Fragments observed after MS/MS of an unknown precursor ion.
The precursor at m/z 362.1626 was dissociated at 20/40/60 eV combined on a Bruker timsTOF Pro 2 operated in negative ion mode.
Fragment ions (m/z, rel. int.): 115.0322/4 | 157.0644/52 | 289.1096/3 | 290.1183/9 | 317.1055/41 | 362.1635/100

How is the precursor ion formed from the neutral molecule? [M-H]-. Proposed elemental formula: C20H21N5O2. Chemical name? N-{4-[(dimethylcarbamoyl)methyl]phenyl}-4-(5-methyl-4H-1,2,4-triazol-3-yl)benzamide. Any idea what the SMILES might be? Cc1nnc(-c2ccc(C(=O)Nc3ccc(CC(=O)N(C)C)cc3)cc2)[nH]1.
